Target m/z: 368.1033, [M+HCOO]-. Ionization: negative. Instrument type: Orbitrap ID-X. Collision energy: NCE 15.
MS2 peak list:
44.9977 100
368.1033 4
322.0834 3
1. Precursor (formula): C14H18N5O5S-
2. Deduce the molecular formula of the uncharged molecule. C13H17N5O3S
3. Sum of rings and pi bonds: 8
4. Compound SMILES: Cn1nnnc1-c1cccc(S(=O)(=O)N2CCC(CO)C2)c1
